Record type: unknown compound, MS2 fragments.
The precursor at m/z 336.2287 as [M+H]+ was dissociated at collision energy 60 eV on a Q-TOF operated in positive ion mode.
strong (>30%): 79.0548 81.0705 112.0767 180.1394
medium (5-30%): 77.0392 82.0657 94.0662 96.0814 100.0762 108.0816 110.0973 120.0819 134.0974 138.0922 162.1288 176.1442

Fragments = 180.1394 C11H18NO+, 176.1442 C12H18N+, 162.1288 C11H16N+, 112.0767 C6H10NO+, 110.0973 C7H12N+, 96.0814 C6H10N+, 81.0705 C6H9+, 79.0548 C6H7+
Formula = C18H29N3O3
Rdbe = 6
Smiles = COC1(CN2CCCC(O)(Cc3nc(C4CC4)no3)C2)CCCC1
